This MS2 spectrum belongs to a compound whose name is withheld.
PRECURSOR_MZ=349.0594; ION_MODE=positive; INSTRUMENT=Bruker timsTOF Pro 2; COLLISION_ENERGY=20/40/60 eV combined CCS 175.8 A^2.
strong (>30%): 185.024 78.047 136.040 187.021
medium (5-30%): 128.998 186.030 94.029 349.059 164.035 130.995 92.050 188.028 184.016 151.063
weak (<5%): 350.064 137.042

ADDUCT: [M+H]+
FORMULA: C16H13ClN2O5
SMILES: O=C(Cc1ccccc1[N+](=O)[O-])Nc1cc2c(cc1Cl)OCCO2
NAME: N-(7-chloro-2,3-dihydro-1,4-benzodioxin-6-yl)-2-(2-nitrophenyl)acetamide
